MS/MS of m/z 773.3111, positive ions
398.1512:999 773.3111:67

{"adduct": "[2M+Na]+", "formula": "C19H25N3O3S", "instrument": "Bruker timsTOF Pro 2", "collision_energy": "20 eV", "ccs": "267.8"}
